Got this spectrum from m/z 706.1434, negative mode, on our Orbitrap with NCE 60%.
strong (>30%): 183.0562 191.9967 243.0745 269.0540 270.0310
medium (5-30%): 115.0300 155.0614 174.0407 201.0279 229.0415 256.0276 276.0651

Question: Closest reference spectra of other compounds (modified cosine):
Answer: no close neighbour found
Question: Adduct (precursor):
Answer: [M+HCOO]-
Question: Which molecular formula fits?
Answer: C32H23ClF3N7O4
Question: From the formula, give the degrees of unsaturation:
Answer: 23
Question: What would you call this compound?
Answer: EGFR-IN-8
Question: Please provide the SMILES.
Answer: O=C(Nc1cccc(-c2nc(-c3ccc(NC(=O)c4cccnc4)cc3Cl)no2)c1)Nc1ccc(NC(=O)C2CC2)c(C(F)(F)F)c1
